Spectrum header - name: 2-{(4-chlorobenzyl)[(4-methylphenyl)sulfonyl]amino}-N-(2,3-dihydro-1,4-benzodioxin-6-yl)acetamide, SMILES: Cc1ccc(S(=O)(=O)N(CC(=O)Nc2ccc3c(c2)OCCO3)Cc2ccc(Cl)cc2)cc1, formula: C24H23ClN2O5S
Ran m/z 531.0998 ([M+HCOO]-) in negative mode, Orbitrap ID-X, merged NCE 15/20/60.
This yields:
63.9619   13, 91.0547   7, 155.0163   100, 485.0938   3
